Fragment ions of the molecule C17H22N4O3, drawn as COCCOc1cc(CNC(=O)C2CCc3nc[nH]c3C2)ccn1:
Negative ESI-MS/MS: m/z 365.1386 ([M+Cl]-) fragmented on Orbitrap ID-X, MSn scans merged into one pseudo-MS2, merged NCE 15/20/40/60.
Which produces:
ABUNDANT (>30%) at m/z 291.1353.
LESS ABUNDANT (5-30%) at m/z 81.0346; 93.0220; 94.0299; 365.1376.
